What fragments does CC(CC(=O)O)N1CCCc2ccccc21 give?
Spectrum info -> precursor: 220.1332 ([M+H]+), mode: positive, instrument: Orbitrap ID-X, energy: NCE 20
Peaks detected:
over 30%: 160.1120 [C11H14N+], 220.1332 [C13H18NO2+]
5 to 30%: 133.0885 [C9H11N+], 134.0963 [C9H12N+]
up to 5%: 176.1180
